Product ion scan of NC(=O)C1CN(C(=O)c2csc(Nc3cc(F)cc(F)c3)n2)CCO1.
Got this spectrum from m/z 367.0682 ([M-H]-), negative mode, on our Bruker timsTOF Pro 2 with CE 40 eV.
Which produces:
109.0410 [4] [C5H5N2O-]
153.0269 [100]
169.9877 [30]
177.0268 [21]
211.0141 [70] [C9H5F2N2S-]
224.0091 [4] [C9H4F2N3S-]
236.0099 [15] [C10H4F2N3S-]
237.0299 [4]
254.0198 [19] [C13H5FN3S-]
260.0648 [3]
280.0359 [15] [C12H8F2N3OS-]
367.0678 [10] [C15H13F2N4O3S-]
